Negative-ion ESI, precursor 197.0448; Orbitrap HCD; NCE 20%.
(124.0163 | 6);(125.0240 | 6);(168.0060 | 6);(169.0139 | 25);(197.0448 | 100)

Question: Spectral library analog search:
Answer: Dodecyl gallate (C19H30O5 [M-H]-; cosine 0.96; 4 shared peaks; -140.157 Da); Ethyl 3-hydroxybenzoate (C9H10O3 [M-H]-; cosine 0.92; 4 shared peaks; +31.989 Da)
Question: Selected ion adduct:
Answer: [M-H]-
Question: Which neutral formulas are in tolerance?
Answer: C7H12F2O2S (-2.7 ppm), C10H11FOS (+3.1 ppm), C9H10O5 (-3.8 ppm), C5H6F4N4 (-4.0 ppm)
Question: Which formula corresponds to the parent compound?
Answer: C9H10O5
Question: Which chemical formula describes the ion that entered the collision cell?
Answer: C9H9O5-
Question: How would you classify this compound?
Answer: Benzene and substituted derivatives / Benzoic acids and derivatives
Question: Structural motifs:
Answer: ester; phenol; benzene ring
Question: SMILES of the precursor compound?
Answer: CCOC(=O)c1cc(O)c(O)c(O)c1
Question: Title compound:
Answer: Ethyl gallate
Question: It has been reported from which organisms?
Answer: Terminalia chebula, Haematoxylum campechianum, Toona sinensis and 17 more
